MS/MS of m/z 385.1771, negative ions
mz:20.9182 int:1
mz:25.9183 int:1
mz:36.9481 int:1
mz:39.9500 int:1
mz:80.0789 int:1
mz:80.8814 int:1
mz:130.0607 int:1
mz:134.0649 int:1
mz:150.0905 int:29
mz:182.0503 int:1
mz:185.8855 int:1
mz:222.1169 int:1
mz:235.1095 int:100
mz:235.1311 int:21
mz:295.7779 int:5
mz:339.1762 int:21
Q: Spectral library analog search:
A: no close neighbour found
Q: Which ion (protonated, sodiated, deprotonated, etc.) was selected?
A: [M+HCOO]-
Q: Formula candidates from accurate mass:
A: C11H26FN6O3P (+0.3 ppm), C20H24N2O3 (+0.6 ppm), C12H25FN4O6 (+9.1 ppm); 42 CHNOPSFCl formulas within 10 ppm
Q: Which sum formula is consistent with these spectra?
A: C20H24N2O3
Q: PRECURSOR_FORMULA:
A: C21H25N2O5-
Q: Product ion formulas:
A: 235.1095 C12H15N2O3-, 150.0905 C9H12NO-
Q: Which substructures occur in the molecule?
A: amide; alcohol; benzene ring; pyridine; pyrrolidine
Q: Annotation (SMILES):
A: CC(C)Cc1cc(C(=O)N2CC(O)CC2c2ccccc2)cc(O)n1
Q: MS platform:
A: Bruker timsTOF Pro 2
Q: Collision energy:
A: 40 eV
Q: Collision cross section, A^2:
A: 272.0
